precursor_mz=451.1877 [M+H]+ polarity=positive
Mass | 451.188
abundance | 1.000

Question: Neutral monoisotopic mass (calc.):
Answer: 450.1804
Question: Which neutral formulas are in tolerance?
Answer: C26H22N6O2 (0.0 ppm), C17H30F4N2O5S (-1.6 ppm), C16H31N6O5PS (-2.2 ppm), C26H24F6 (+4.9 ppm); 115 CHNOPSFCl formulas within 5 ppm
Question: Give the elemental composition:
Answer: C26H22N6O2
Question: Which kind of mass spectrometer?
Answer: Orbitrap ID-X
Question: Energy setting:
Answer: 20% (normalized)
